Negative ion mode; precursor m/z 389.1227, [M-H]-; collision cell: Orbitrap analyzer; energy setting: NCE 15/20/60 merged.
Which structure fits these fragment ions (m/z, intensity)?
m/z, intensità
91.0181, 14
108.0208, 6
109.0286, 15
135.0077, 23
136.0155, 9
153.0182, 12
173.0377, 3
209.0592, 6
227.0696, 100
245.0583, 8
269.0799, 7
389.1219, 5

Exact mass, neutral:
390.1315
Give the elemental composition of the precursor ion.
C20H21O8-
Which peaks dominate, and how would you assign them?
227.0696 C14H11O3-; 135.0077 C7H3O3-; 109.0286 C6H5O2-
Empirical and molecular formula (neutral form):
C20H22O8
DBE:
10
Class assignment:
Phenylpropanoids and polyketides / Stilbenes
Assigned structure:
C1(Oc2ccc(C(=O)Cc3ccccc3)c(O)c2)OC(CO)C(O)C(O)C1O
